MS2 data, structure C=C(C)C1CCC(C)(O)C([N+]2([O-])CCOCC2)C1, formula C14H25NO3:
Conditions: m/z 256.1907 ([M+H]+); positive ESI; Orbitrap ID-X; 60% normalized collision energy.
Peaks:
<pre>
43.0176, 46
55.0539, 13
56.0491, 100
57.0569, 10
58.0647, 66
59.0487, 12
67.0538, 24
68.0490, 10
69.0694, 15
79.0537, 11
81.0694, 10
86.0595, 12
87.0674, 25
91.0537, 17
93.0693, 36
95.0850, 42
97.0643, 15
104.0700, 83
107.0850, 46
109.1006, 12
</pre>
